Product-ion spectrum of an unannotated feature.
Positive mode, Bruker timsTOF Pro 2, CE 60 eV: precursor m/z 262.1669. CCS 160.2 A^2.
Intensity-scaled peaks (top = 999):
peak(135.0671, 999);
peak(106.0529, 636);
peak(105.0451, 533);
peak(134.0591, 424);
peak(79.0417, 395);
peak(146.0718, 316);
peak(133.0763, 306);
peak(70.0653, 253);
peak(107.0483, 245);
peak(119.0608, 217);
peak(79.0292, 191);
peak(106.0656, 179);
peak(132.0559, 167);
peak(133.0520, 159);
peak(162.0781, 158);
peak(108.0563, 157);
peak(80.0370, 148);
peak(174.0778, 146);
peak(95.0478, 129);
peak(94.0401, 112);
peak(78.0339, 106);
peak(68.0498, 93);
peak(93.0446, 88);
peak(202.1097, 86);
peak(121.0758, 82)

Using [M+H]+, the arithmetic 262.1669 - 1.0073 gives 261.1596 Da for M.
10 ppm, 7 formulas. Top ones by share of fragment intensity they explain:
C10H20FN5O2 -1.8 ppm, 29%
C13H19N5O +2.5 ppm, 100%
C11H24N3O2P -3.8 ppm, 26%
C8H19F4N5 +7.5 ppm, 8%
Fragment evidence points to C13H19N5O; deviation +2.5 ppm, 7 rings plus double bonds.
Here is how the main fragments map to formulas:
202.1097 C10H12N5+, loss of C3H8O
174.0778 C8H8N5+, loss of C5H12O
162.0781 C7H8N5+, loss of C6H12O
135.0671 C6H7N4+, loss of C7H13NO
133.0520 C6H5N4+, loss of C7H15NO
95.0478 C6H7O+, loss of C7H13N5
79.0417 C5H5N+, loss of C8H15N4O
70.0653 C4H8N+, loss of C9H12N4O; pyrrolinium (proline/pyrrolidine immonium)
68.0498 C4H6N+, loss of C9H14N4O
These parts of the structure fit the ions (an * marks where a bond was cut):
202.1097 *C1CCCN1c1ccc2nc(C)nn2n1
174.0778 *CCN(*)c1ccc2nc(C)nn2n1
162.0781 *CN(*)c1ccc2nc(C)nn2n1
135.0671 *c1ccc2nc(C)nn2n1
Hence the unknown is Cc1nc2ccc(N3CCCC3C(C)(C)O)nn2n1, corresponding to C13H19N5O.
